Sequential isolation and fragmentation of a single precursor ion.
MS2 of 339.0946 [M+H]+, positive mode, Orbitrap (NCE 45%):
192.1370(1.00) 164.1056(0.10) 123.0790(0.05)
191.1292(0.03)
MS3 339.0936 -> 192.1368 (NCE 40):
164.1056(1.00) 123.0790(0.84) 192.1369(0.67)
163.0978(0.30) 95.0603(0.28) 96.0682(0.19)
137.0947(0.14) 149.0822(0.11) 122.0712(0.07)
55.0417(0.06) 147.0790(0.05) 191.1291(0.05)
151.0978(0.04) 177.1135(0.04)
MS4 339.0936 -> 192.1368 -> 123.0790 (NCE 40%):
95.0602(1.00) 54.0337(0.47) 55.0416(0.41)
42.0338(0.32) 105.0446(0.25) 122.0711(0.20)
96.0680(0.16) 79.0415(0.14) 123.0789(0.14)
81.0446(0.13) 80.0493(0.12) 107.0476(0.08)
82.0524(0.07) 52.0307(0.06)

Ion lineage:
C14H19N4O2S2+ -(C4H3O2S2)-> C10H16N4+ -(C4H7N)-> C6H9N3+
formula: C14H18N4O2S2
smiles: Cc1nc(N2CCCC2)nc(C)c1NS(=O)(=O)c1cccs1
